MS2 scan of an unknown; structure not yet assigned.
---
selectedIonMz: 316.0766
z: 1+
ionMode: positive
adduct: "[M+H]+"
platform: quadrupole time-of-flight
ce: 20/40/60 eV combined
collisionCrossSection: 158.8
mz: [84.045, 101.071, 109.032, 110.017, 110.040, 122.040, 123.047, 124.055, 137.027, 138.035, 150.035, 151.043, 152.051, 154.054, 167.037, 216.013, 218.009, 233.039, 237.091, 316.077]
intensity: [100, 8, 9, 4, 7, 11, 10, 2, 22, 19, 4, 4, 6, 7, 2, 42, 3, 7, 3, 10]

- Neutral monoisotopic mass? 315.0689
- Fragment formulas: 233.039 C8H10FN2O3S+; 216.013 C8H7FNO3S+; 152.051 C8H7FNO+; 138.035 C7H5FNO+; 122.040 C7H5FN+; 110.040 C6H5FN+; 101.071 C4H9N2O+; 84.045 C4H6NO+
- If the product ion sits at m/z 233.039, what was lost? C4H5NO
- Top-ranked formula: C12H14FN3O4S
- Tentative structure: O=S(C)(=O)Nc1ccc(F)cc1C(=O)NC1CNC(=O)C1
